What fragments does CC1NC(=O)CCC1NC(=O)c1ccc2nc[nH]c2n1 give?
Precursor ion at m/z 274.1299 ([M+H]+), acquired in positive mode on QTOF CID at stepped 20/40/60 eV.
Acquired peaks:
69.070 (2, C5H9+), 70.065 (3, C4H8N+), 84.081 (4, C5H10N+), 91.029 (4, C5H3N2+), 95.049 (2, C6H7O+), 112.076 (26, C6H10NO+), 118.040 (100, C6H4N3+), 145.051 (9, C7H5N4+), 146.036 (25, C7H4N3O+), 163.062 (22, C7H7N4O+), 256.119 (45, C13H14N5O+), 274.130 (32, C13H16N5O2+)
Ion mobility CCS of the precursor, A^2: 168.7
